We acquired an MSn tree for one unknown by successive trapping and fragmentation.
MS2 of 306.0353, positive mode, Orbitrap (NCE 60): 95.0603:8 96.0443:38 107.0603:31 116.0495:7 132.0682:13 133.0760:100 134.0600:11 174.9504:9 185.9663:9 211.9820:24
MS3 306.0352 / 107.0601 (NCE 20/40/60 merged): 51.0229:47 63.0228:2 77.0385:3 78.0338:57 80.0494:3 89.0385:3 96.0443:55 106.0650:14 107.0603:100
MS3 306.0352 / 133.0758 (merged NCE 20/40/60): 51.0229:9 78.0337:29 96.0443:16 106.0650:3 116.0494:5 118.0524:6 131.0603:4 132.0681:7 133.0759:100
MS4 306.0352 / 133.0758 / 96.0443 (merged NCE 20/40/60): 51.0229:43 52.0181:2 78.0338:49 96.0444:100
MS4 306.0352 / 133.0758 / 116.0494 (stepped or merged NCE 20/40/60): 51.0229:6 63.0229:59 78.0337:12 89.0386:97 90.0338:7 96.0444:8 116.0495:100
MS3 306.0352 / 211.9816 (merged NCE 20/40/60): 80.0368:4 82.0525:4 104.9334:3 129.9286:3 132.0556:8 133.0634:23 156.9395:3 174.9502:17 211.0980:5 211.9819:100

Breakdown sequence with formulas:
C12H13BrN5+, minus C6H6BrN3 gives C6H7N2+
C12H13BrN5+, minus C4H4BrN3 gives C8H9N2+, minus H3N gives C8H6N+
C12H13BrN5+, minus C5H6N2 gives C7H7BrN3+
{"adduct": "[M+H]+", "formula": "C12H12BrN5", "smiles": "Brc1cnc(NC2CN(c3ccccn3)C2)nc1"}
